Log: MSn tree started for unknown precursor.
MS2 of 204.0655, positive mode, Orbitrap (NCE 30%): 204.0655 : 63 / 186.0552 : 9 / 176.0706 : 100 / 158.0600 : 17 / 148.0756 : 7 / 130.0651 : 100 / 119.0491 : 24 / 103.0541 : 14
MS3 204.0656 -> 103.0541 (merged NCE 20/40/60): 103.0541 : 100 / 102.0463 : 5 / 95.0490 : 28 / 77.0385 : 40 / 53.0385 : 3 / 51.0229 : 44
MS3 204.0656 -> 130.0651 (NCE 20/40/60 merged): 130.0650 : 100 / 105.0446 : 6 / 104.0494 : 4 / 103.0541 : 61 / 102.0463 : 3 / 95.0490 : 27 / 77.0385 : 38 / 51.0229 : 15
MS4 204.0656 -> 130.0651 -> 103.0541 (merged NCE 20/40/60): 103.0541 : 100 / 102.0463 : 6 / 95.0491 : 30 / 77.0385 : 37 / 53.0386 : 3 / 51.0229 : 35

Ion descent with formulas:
C11H10NO3+ -(C2H2O3)-> C9H8N+ -(CHN)-> C8H7+
{"adduct": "[M+H]+", "formula": "C11H9NO3", "smiles": "Cc1ccc(-c2ocnc2C(=O)O)cc1"}
